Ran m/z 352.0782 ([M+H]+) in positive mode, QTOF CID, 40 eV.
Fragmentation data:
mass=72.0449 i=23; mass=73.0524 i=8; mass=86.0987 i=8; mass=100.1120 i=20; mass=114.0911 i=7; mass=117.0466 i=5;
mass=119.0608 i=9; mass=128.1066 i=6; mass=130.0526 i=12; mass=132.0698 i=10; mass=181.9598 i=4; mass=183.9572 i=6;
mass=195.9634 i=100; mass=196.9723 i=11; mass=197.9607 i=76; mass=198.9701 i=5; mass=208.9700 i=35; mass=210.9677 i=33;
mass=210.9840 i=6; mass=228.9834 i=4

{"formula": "C14H18BrN5O", "smiles": "CC(C)(C)CNC(=O)Cn1cc(-c2cncc(Br)c2)nn1"}
